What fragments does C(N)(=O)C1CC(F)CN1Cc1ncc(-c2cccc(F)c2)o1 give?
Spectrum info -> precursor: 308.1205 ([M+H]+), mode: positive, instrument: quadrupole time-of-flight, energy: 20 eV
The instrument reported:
strong (>30%): 176.051 263.099
medium (5-30%): 121.045 145.078 308.121
Ion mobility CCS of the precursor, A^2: 170.5
